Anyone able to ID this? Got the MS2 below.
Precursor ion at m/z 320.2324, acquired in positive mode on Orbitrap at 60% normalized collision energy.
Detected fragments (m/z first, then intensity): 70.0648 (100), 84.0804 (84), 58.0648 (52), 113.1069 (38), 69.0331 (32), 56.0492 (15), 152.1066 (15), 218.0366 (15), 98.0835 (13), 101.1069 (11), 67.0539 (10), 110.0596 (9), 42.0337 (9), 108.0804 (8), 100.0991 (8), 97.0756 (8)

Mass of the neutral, [M+H]+ basis: 320.2324 - 1.0073 = 319.2251 Da
5 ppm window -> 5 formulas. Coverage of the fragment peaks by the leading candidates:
C13H30ClN7 0.0 ppm, 81%
C11H26FN9O +2.2 ppm, 97%
C18H29N3O2 -2.7 ppm, 97%
C11H29N9S -4.8 ppm, 83%
C16H28F3N3 +5.0 ppm, 83%
Candidate C18H29N3O2 preferred (-2.7 ppm, RDBE 6); candidates such as C11H26FN9O achieve the same coverage only with more heteroatom kinds.
MS2 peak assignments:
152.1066 C9H14NO+, loss of C9H16N2O
113.1069 C6H13N2+, loss of C12H17NO2
84.0804 C5H10N+, loss of C13H20N2O2; tetrahydropyridinium (piperidine type)
70.0648 C4H8N+, loss of C14H22N2O2
69.0331 C4H5O+, loss of C14H25N3O
58.0648 C3H8N+, loss of C15H22N2O2
56.0492 C3H6N+, loss of C15H24N2O2
ID: C1CN(C(=O)C2CC2)CCC1OCC#CCN1CCN(C)CC1  FORMULA: C18H29N3O2
